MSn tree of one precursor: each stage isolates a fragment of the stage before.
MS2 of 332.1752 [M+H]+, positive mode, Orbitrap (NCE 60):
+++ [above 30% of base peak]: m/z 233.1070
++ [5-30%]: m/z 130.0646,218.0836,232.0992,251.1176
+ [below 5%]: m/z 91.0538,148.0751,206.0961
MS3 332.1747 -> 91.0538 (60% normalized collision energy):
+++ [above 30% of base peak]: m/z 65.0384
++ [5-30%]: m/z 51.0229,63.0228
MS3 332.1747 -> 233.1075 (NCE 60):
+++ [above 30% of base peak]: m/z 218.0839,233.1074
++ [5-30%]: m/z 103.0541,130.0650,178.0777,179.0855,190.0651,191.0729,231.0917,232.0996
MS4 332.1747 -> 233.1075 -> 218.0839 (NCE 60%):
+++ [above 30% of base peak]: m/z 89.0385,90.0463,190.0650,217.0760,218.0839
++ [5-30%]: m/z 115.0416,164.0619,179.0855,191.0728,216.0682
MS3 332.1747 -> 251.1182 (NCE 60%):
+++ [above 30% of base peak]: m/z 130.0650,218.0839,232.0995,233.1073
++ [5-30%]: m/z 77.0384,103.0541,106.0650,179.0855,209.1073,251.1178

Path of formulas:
C21H22N3O+ -(C5H9NO)-> C16H13N2+ -(CH3)-> C15H10N2+
FORMULA: C21H21N3O
SMILES: c1(C(=O)N2CCCC2)cc(Nc2ccccc2)c2cc(C)ccc2n1
